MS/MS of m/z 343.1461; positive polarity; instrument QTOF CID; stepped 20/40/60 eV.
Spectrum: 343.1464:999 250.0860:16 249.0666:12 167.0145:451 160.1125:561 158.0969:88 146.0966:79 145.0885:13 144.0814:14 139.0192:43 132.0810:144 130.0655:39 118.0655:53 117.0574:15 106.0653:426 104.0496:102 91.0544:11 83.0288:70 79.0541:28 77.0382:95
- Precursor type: [M+H]+
- Neutral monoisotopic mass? 342.1380
- Formula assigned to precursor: C19H20FN2O3+
- Major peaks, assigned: 167.0145 C8H4FO3+; 160.1125 C11H14N+; 158.0969 C11H12N+; 146.0966 C10H12N+; 132.0810 C9H10N+; 106.0653 C7H8N+; 104.0496 C7H6N+; 77.0382 C6H5+
- m/z 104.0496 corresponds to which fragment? C7H6N+
- To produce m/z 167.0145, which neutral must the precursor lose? C11H16N2
- Which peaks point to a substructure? 77.0382 = phenyl
- Which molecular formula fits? C19H19FN2O3
- Rings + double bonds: 11
- Which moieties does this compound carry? carboxylic acid; amide; aniline nitrogen; benzene ring; pyrrolidine; aryl fluoride
- Compound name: 3-fluoro-4-({[(2S)-1-phenylpyrrolidin-2-yl]methyl}carbamoyl)benzoic acid
- Annotation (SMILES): O=C(O)c1ccc(C(=O)NCC2CCCN2c2ccccc2)c(F)c1
